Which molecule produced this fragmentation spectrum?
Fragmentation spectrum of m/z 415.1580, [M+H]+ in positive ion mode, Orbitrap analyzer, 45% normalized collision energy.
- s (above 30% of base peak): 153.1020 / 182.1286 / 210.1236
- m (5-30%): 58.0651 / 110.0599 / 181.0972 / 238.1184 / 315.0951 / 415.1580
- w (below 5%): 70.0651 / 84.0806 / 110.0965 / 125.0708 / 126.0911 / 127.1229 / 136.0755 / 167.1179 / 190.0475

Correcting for [M+H]+, the parent compound comes out at 415.1580 - 1.0073 = 414.1507 Da.
Of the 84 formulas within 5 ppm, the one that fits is C18H21F3N4O4 (-1.9 ppm, RDBE 9).
Fragments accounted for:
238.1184 C11H16N3O3+, loss of C7H6F3NO
210.1236 C10H16N3O2+, loss of C8H6F3NO2
182.1286 C9H16N3O+, loss of C9H6F3NO3
153.1020 C8H13N2O+, loss of C10H9F3N2O3
110.0599 C6H8NO+, loss of C12H14F3N3O3
The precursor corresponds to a C18H21F3N4O4 species with structure CCN1CCC2(CC1)NC(=O)N(CC(=O)Nc1ccc(OC(F)(F)F)cc1)C2=O.
